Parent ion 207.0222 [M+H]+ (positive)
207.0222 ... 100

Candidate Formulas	C9H6N2O2S (-0.4 ppm), C8H8ClFO3 (+1.6 ppm), C7H8FO4P (+2.4 ppm), C4H9F3N2S2 (-4.9 ppm); 9 CHNOPSFCl formulas within 5 ppm
Formula	C9H6N2O2S
Rdbe	8
Instrument	Orbitrap ID-X
Collision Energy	NCE 15
